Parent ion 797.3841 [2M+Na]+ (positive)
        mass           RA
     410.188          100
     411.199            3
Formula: C21H29N3O2S
Precursor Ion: C42H58N6NaO4S2+
Rdbe: 9
Smiles: CCOc1ccc(C2CCCN2C(=O)CNC(C)(C)c2ncc(C)s2)cc1
Instrument: Bruker timsTOF Pro 2
Collision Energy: 60 eV
Ccs: 285.4
